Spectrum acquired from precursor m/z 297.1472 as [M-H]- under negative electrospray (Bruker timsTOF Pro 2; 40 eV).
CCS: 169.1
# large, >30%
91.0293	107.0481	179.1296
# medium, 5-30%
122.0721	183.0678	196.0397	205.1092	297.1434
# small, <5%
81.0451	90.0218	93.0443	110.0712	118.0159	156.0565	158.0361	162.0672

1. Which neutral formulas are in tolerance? C15H18N6O (+0.9 ppm), C12H27FN2OS2 (-1.4 ppm), C10H24FN4O3P (-8.5 ppm); 28 CHNOPSFCl formulas within 10 ppm
2. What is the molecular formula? C15H18N6O
3. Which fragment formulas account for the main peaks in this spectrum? 205.1092 C10H13N4O-; 183.0678 C10H7N4-; 179.1296 C9H15N4-; 122.0721 C6H8N3-; 110.0712 C5H8N3-; 91.0293 C5H3N2-; 90.0218 C5H2N2-; 81.0451 C4H5N2-
4. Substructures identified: amide; tertiary amine; nitrile; piperazine; imidazole
5. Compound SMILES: c1(C2CN(C(=O)c3cc(C#N)c[nH]3)CCN2CC)ncc[nH]1
